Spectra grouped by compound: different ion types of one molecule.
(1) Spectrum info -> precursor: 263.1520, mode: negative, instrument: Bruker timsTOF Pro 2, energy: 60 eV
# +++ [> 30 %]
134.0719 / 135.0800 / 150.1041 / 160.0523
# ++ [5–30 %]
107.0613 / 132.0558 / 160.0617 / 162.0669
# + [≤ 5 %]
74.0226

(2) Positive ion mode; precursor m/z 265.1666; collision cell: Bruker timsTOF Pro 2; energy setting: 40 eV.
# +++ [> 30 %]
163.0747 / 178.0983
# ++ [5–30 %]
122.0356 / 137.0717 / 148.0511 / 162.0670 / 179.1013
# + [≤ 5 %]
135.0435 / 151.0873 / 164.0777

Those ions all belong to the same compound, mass 264.1593 from 263.1520 as [M-H]-; 264.1593 from 265.1666 as [M+H]+.
{"formula": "C13H20N4O2", "fragments": "from the [M-H]- precursor, 162.0669 C8H8N3O-, 160.0523 C8H6N3O-, 150.1041 C8H12N3-, 134.0719 C7H8N3-, 132.0558 C7H6N3-", "smiles": "CC(C)(C)c1ncc(NC(=O)N2CCOCC2)cn1"}
